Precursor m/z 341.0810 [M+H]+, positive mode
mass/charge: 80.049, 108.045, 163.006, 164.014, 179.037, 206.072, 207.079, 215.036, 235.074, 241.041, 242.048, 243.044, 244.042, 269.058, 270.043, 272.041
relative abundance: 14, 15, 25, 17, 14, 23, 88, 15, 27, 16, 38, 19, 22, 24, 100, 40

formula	C17H13ClN4O2
fragments	270.043 C14H9ClN3O+, 242.048 C13H9ClN3+, 163.006 C8H4ClN2+
smiles	CC1Oc2ccc(Nc3ncnc4cc(Cl)ccc34)cc2NC1=O
instrument	Bruker timsTOF Pro 2
collision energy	60 eV
ccs	184.7
